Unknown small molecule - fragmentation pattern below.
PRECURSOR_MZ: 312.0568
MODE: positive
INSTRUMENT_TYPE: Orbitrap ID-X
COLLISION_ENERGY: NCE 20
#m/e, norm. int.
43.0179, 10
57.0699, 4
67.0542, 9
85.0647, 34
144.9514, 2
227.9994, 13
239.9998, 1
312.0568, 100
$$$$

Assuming [M+H]+, subtracting the adduct gives 312.0568 - 1.0073 = 311.0495 Da for the neutral.
formula_candidates=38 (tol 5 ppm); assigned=C13H14ClN3O2S; error=0.0 ppm; rdbe=8
Major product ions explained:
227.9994 C8H7ClN3OS+, loss of C5H8O
85.0647 C5H9O+, loss of C8H6ClN3OS
67.0542 C5H7+, loss of C8H8ClN3O2S
57.0699 C4H9+, loss of C9H6ClN3O2S; butyl cation
43.0179 C2H3O+, loss of C11H12ClN3OS
Cleavage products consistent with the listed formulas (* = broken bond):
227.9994 *n1cc(NC(=O)c2ccc(Cl)s2)cn1
85.0647 *CC1CCCO1
It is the C13H14ClN3O2S compound drawn as O=C(Nc1cnn(CC2CCCO2)c1)c1ccc(Cl)s1.
Chiral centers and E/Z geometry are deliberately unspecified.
